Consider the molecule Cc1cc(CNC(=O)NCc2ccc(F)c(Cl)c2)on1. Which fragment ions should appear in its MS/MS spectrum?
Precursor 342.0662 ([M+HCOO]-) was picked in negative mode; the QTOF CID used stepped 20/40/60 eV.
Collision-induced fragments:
Faint, ≤ 5 %	137.0353 [C6H5N2O2-] 148.0203 [C8H3FNO-] 156.0013 [C7H4ClFN-] 201.0233 [C8H7ClFN2O-]
Moderate, 5–30 %	70.0300 [C3H4NO-] 96.0094 183.9975 [C8H4ClFNO-]
Intense, > 30 %	296.0606 [C13H12ClFN3O2-]
